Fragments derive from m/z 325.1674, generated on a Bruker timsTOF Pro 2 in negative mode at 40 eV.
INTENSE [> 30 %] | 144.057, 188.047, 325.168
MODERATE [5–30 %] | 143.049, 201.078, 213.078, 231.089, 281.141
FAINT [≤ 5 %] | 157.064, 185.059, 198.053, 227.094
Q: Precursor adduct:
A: [M-H]-
Q: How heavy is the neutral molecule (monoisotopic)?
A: 326.1743
Q: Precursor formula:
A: C18H21N4O2-
Q: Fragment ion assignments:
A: 281.141 C16H17N4O-; 231.089 C11H11N4O2-; 227.094 C12H11N4O-; 213.078 C11H9N4O-; 201.078 C10H9N4O-; 144.057 C8H6N3-; 143.049 C10H7O-
Q: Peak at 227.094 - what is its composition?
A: C12H11N4O-
Q: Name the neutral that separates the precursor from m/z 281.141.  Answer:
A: C2H4O
Q: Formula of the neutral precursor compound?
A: C18H22N4O2
Q: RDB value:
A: 10
Q: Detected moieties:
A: amide, benzene ring, morpholine
Q: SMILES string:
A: O=C(c1cccc(-c2ncn[nH]2)c1)N1CCOC2(CCCCC2)C1
